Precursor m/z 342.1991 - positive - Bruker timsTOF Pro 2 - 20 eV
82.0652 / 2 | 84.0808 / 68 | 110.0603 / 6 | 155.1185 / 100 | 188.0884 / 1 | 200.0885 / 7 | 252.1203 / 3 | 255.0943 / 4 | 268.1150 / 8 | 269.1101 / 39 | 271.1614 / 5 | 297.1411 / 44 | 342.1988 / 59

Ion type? [M+H]+. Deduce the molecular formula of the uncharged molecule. C17H25F2N3O2. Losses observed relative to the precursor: C2H7N (dimethylamine or ethylamine) to 297.1411. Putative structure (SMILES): CCNC(=O)N1CCC(Nc2ccc(C)c(OCC(F)F)c2)CC1.
